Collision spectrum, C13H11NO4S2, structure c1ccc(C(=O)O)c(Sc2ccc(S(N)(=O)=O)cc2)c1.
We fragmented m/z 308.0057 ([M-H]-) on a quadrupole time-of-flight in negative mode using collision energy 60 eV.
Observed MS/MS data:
77.966 = 96 (NO2S-)
79.982 = 19 (H2NO2S-)
92.028 = 30 (C6H4O-)
93.035 = 82 (C6H5O-)
108.004 = 68 (C6H4S-)
109.013 = 100 (C6H5S-)
124.000 = 70 (C6H4OS-)
187.983 = 18 (C6H6NO2S2-)
CCS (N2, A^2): 159.4
